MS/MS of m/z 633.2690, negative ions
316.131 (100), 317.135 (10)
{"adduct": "[2M-H]-", "formula": "C16H19N3O4", "instrument": "Bruker timsTOF Pro 2", "collision_energy": "20 eV", "ccs": "240.3"}
